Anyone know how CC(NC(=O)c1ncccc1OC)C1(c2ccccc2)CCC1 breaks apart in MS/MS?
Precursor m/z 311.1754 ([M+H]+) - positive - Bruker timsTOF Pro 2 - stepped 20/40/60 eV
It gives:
m/e,int
91.0548,999
153.0666,824
136.0400,744
311.1762,586
78.0347,436
108.0450,297
117.0706,281
81.0709,219
159.1175,135
115.0548,100
105.0705,77
79.0552,62
